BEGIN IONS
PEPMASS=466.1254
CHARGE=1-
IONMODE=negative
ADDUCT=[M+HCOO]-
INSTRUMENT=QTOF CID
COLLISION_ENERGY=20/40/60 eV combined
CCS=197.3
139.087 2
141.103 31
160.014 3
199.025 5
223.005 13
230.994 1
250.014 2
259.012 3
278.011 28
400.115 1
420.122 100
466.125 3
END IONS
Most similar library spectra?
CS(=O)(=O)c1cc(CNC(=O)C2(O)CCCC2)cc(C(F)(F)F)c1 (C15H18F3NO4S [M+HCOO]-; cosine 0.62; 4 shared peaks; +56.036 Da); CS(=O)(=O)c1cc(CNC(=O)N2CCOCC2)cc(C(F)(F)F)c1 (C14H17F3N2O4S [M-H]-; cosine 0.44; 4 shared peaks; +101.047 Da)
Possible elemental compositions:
C17H22F3N3O4S (-2.6 ppm), C21H28NO2PS2 (-6.4 ppm), C17H25F2N3O3S2 (-7.9 ppm); 193 CHNOPSFCl formulas within 10 ppm
What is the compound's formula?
C17H22F3N3O4S
Main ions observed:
420.122 C17H21F3N3O4S-, 223.005 C8H6F3O2S-, 141.103 C7H13N2O-
Neutral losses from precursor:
CH2O2 (formic acid from the adduct) to 420.122
Write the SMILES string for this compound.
CC(=O)NC1CCN(C(=O)NCc2cc(C(F)(F)F)cc(S(C)(=O)=O)c2)CC1
